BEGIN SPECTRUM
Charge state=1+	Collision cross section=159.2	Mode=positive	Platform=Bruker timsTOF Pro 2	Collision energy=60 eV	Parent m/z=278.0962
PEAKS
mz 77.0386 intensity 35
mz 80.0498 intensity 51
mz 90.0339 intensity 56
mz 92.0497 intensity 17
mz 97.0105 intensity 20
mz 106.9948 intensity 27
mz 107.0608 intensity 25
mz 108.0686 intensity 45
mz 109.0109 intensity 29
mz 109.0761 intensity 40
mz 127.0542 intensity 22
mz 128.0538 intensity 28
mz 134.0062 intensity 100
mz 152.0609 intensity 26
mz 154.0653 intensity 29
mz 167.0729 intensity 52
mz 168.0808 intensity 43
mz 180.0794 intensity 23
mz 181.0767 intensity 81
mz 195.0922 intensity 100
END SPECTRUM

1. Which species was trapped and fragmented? [M+H]+
2. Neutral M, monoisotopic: 277.0885
3. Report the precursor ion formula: C13H16N3O2S+
4. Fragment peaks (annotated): 134.0062 C7H4NS+; 128.0538 C6H10NS+; 109.0761 C6H9N2+; 109.0109 C6H5S+; 108.0686 C6H8N2+; 90.0339 C6H4N+; 80.0498 C5H6N+; 77.0386 C6H5+
5. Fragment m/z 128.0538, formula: C6H10NS+
6. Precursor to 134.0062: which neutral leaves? C6H12N2O2
7. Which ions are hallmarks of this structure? 77.0386 = phenyl
8. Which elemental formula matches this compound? C13H15N3O2S
9. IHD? 8
10. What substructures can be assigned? primary amine; aniline nitrogen; sulfonamide; benzene ring; pyridine
11. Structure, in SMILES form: Cc1ccncc1NS(=O)(=O)c1ccccc1CN
